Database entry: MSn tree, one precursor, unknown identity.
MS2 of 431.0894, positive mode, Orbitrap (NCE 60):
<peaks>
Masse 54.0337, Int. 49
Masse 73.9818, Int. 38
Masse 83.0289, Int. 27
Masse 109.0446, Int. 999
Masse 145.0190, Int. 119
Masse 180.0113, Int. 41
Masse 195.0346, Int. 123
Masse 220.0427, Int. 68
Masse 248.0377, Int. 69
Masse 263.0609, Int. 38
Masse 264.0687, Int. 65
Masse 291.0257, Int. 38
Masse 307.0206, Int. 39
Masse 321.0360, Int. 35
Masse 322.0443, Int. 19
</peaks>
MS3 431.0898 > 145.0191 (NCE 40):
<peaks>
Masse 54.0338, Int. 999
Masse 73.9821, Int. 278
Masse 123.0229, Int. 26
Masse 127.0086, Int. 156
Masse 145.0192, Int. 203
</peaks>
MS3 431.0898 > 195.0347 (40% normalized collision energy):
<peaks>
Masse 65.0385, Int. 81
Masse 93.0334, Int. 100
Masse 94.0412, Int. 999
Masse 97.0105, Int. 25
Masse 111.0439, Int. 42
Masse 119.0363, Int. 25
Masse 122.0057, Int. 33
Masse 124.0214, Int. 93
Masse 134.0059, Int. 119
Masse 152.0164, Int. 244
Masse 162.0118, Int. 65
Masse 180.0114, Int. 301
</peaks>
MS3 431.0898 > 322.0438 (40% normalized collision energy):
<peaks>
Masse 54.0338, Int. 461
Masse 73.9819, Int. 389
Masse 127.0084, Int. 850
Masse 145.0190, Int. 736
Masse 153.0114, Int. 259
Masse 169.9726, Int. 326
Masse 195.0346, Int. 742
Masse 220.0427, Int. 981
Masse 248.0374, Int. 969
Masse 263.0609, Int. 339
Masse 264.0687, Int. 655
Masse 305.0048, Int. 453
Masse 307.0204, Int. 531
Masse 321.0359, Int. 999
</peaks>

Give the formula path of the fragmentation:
C21H20FN2O3S2+ -(C7H6F)-> C14H14N2O3S2+
The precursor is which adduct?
[M+H]+
State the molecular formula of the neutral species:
C21H19FN2O3S2
Resolved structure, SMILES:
COc1ccc(-n2c(SCc3ccccc3F)nc3c(c2=O)SCC3)cc1OC
